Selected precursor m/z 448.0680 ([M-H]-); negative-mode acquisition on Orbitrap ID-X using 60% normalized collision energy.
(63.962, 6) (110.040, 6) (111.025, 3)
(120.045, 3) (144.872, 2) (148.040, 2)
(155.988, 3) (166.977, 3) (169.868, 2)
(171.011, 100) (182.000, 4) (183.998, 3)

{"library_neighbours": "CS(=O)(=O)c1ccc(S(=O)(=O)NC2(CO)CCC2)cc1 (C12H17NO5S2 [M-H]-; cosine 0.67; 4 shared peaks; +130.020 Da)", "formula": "C21H20FNO5S2", "precursor_ion": "C21H19FNO5S2-", "smiles": "COc1ccc(S(=O)(=O)C(CNC(=O)COc2ccccc2F)c2cccs2)cc1"}
